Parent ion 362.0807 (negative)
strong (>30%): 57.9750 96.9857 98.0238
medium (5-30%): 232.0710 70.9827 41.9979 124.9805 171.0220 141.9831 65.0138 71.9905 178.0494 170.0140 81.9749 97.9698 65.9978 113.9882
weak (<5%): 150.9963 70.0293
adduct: [M-H]-
candidate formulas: C11H24Cl2N3O4P (-0.5 ppm), C16H17N3O5S (-2.5 ppm), C13H19Cl2N5O3 (+4.1 ppm); 54 CHNOPSFCl formulas within 5 ppm
formula: C16H17N3O5S
fragments: 171.0220 C6H7N2O2S-; 124.9805 C4HN2OS-; 98.0238 C4H4NO2-; 96.9857 C3HN2S-; 41.9979 CNO-
diagnostic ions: 41.9979 = cyanate
smiles: C(=O)(OCC)c1csc(NC(=O)C2CC(=O)N(Cc3ccco3)C2)n1
name: ethyl 2-({[1-(furan-2-ylmethyl)-5-oxopyrrolidin-3-yl]carbonyl}amino)-1,3-thiazole-4-carboxylate
instrument: Orbitrap ID-X
collision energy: 60% (normalized)
